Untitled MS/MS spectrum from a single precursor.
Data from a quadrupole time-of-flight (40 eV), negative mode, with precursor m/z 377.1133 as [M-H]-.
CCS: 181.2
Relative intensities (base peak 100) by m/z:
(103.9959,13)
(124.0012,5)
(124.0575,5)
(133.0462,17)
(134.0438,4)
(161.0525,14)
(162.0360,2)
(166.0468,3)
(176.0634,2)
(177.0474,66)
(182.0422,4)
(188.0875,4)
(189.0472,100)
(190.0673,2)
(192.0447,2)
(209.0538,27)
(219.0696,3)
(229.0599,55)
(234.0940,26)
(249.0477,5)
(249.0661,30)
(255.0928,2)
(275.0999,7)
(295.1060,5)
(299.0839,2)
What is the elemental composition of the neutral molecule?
C16H18F4N2O4
Suggested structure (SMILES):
Cc1c(F)cc(C(=O)NCC(F)(F)F)cc1NC(=O)CC(C)(C)C(=O)O
Q: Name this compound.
3-({3-fluoro-2-methyl-5-[(2,2,2-trifluoroethyl)carbamoyl]phenyl}carbamoyl)-2,2-dimethylpropanoic acid
